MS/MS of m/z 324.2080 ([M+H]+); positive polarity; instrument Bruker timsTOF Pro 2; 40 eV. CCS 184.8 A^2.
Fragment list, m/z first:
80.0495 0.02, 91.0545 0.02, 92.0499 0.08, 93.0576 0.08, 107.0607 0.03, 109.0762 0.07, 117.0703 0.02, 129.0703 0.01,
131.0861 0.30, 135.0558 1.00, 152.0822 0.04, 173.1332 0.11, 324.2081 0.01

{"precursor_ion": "C20H26N3O+", "formula": "C20H25N3O", "groups": "urea; benzene ring; pyridine", "smiles": "CC(C)c1ccc2c(c1)C(NC(=O)NCc1cccnc1)CCC2"}
